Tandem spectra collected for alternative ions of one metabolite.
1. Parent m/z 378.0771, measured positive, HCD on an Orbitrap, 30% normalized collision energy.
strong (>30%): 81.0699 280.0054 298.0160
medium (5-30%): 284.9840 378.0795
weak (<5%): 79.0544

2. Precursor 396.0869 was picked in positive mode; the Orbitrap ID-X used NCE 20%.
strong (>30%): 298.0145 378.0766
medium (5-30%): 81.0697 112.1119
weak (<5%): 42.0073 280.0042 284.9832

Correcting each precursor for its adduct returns 395.0804 from 378.0771 as [M+H-H2O]+, 395.0796 from 396.0869 as [M+H]+.
1. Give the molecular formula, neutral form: C18H19Cl2N3O3
2. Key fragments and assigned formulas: from the [M+H-H2O]+ precursor, 81.0699 C6H9+; 79.0544 C6H7+
3. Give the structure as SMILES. c1cc(Oc2cccc(Cl)c2Cl)nnc1C(=O)N(C)CC1(O)CCCC1
